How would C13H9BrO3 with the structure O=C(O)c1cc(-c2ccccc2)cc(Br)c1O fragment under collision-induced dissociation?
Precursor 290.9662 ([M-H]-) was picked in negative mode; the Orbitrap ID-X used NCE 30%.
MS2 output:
78.9184:100[Br-] 167.0497:35[C12H7O-] 246.9753:58[C12H8BrO-] 290.9651:16[C13H8BrO3-]
